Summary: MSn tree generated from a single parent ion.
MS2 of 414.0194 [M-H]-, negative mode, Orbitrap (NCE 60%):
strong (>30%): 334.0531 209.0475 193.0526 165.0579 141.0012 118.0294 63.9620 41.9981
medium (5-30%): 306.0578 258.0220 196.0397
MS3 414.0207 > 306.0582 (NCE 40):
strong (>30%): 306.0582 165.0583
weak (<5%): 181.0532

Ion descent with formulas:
C20H13ClNO5S- -(C2HClO3)-> C18H12NO2S-
{"formula": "C20H14ClNO5S", "class": "Anilides", "smiles": "O=C(Nc1ccccc1C(=O)O)c1cc(S(=O)(=O)c2ccccc2)ccc1Cl"}
